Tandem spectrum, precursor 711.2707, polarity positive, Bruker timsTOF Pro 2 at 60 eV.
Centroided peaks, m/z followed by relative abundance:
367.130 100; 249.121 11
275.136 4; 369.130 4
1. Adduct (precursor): [2M+Na]+
2. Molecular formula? C15H24N2O5S
3. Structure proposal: CN(C)C(=O)C1CCC(C(=O)N(C2CC2)C2CCS(=O)(=O)C2)O1
